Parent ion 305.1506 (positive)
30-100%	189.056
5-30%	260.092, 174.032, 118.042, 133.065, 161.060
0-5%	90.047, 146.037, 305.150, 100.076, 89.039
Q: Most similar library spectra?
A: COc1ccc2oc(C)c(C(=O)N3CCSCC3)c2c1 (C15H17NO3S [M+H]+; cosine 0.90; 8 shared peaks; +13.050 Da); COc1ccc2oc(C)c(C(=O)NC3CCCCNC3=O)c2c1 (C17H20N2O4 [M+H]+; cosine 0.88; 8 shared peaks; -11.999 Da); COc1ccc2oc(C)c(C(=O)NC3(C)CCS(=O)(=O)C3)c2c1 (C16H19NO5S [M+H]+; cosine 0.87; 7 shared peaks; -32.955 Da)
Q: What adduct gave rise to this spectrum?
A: [M+H]+
Q: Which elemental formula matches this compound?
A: C16H20N2O4
Q: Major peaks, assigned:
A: 260.092 C14H14NO4+, 189.056 C11H9O3+, 118.042 C8H6O+
Q: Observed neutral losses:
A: C2H7N (dimethylamine or ethylamine) to 260.092
Q: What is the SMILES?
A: COc1ccc2oc(C)c(C(=O)NCCC(=O)N(C)C)c2c1
Q: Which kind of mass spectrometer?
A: Bruker timsTOF Pro 2
Q: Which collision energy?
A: stepped 20/40/60 eV
